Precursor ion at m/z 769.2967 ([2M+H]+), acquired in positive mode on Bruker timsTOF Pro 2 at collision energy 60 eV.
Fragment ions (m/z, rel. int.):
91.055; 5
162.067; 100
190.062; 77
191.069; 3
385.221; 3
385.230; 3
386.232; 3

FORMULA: C19H20N4O5
SMILES: Cc1[nH]c2ccnn2c(=O)c1CC(=O)Nc1ccc(OCCCC(=O)O)cc1
